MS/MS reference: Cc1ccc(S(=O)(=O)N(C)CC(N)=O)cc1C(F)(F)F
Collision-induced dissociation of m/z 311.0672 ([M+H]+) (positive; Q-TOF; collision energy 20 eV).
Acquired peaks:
strong (>30%): 266.0461
medium (5-30%): 223.0039 268.0429
weak (<5%): 159.0422 187.0477
